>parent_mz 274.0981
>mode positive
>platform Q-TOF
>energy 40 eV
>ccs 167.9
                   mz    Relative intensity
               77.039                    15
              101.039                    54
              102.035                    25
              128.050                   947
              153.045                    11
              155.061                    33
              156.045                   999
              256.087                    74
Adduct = [M+H]+
Formula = C17H11N3O
Groups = amide; nitrile; benzene ring; pyridine
Smiles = N#Cc1cccc(NC(=O)c2cccc3cccnc23)c1
